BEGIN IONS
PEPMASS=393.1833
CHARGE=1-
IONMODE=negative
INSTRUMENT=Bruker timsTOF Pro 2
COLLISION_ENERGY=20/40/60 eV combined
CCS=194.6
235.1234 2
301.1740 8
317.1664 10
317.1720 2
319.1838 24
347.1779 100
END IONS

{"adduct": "[M+HCOO]-", "neutral_mass": "348.1849", "candidate_formulas": "C19H25FN2O3 (+0.5 ppm), C15H24N8S (+1.8 ppm), C15H29FN4S2 (+9.6 ppm); 39 CHNOPSFCl formulas within 10 ppm", "formula": "C19H25FN2O3", "fragments": "347.1779 C19H24FN2O3-; 319.1838 C18H24FN2O2-; 317.1664 C18H22FN2O2-; 301.1740 C18H22FN2O-", "groups": "amide, lactam, alcohol, benzene ring, aryl fluoride", "smiles": "O=C(CN1CCCCC(O)C1=O)NCC1(Cc2ccc(F)cc2)CC1", "name": "N-({1-[(4-fluorophenyl)methyl]cyclopropyl}methyl)-2-(3-hydroxy-2-oxoazepan-1-yl)acetamide"}
